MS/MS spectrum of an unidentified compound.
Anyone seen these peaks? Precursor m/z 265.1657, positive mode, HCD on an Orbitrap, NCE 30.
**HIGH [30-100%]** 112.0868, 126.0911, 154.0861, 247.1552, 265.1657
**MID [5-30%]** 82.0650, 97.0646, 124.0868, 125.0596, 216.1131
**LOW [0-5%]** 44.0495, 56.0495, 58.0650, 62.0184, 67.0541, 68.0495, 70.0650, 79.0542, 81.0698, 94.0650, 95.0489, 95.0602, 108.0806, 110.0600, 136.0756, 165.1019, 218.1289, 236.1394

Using [M+H]+, the arithmetic 265.1657 - 1.0073 gives 264.1584 Da for M.
Within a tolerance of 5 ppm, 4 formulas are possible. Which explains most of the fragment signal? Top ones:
C13H20N4O2 -0.8 ppm, 98%
C13H28OS2 +1.0 ppm, 11%
C8H21ClN8 +2.5 ppm, 23%
C12H24O6 +4.3 ppm, 0%
m/z 126.0911 unexplained by C8H21ClN8; explained by C13H20N4O2 as C7H12NO+.
The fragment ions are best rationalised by C13H20N4O2 (delta -0.8 ppm, RDBE 6).
Interpreting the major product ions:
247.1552 C13H19N4O+, loss of water (H2O)
154.0861 C8H12NO2+, loss of C5H9N3
126.0911 C7H12NO+, loss of C6H9N3O
112.0868 C5H10N3+, loss of C8H11NO2
82.0650 C5H8N+, loss of C8H13N3O2
ID: Cc1c(NC(=O)C23CNCC2CCOC3)cnn1C  FORMULA: C13H20N4O2
